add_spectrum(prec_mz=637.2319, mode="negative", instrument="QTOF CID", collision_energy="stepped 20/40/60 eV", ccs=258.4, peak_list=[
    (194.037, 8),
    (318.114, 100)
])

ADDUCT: [2M-H]-
NEUTRAL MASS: 319.1200
FORMULA: C15H18ClN5O
PRECURSOR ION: C30H35Cl2N10O2-
FRAGMENTS: 194.037 C10H9ClNO-
GROUPS: amide, benzene ring, aryl chloride
SMILES: CCCC(NC(=O)C1CC1c1cccc(Cl)c1)c1nnn[nH]1
